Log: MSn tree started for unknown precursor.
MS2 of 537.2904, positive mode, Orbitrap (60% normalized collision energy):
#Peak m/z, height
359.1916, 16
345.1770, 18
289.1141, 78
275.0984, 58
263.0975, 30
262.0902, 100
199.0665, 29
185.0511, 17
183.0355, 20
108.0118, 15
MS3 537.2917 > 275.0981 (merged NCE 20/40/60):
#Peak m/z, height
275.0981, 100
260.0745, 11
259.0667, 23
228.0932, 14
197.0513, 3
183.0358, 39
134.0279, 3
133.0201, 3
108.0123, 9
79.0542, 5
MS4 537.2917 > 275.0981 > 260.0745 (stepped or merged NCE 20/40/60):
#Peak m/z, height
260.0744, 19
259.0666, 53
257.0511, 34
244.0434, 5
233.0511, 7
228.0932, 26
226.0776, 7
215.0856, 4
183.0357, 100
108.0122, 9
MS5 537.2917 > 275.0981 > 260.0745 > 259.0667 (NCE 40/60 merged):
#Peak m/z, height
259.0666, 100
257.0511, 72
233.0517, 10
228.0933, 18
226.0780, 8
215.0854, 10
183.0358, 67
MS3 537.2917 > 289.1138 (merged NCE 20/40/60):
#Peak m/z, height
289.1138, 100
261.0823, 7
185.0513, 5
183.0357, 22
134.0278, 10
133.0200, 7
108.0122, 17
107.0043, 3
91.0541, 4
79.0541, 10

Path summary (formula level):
C36H42O2P+ -(C17H26O2)-> C19H16P+ -(CH3)-> C18H13P+ -(H)-> C18H12P+
C36H42O2P+ -(C16H24O2)-> C20H18P+
Question: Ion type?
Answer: [M]+
Question: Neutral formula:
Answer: C36H42O2P+
Question: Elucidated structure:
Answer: CC1=C(C)C(=O)C(CCCCCCCCCC[P+](c2ccccc2)(c2ccccc2)c2ccccc2)=CC1=O
Question: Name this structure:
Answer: SKQ-1 ion
